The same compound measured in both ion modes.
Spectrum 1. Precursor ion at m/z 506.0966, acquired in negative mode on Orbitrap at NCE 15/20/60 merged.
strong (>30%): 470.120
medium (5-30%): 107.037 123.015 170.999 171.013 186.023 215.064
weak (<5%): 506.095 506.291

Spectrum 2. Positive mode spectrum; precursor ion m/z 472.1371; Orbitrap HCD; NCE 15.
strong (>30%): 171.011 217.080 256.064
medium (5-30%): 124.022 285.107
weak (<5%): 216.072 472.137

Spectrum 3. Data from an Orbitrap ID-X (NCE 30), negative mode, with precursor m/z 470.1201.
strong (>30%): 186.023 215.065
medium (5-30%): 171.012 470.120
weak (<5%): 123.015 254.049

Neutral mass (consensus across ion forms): 471.1272 from 506.0966 as [M+Cl]-, 471.1298 from 472.1371 as [M+H]+, 471.1274 from 470.1201 as [M-H]-
Suggest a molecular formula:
C23H25N3O4S2
Annotate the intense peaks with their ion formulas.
from the [M+Cl]- precursor, 470.120 C23H24N3O4S2-; 215.064 C12H11N2S-; 186.023 C7H8NO3S-; 123.015 C6H5NS-
Top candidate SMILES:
COc1ccc(S(=O)(=O)NCCCC(=O)Nc2ccc(Sc3ccc(N)cc3)cc2)cc1
Proposed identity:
BI-6C9
